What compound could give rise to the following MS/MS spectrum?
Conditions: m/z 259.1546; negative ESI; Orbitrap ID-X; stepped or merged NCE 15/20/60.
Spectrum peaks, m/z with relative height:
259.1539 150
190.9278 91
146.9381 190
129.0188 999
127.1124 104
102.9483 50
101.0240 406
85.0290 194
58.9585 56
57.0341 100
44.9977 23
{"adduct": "[M-H]-", "neutral_mass": "260.1624", "precursor_ion": "C13H23O5-", "formula": "C13H24O5", "rdbe": "2", "smiles": "C(CCCC)CCCOC(=O)C(O)CCC(=O)O"}
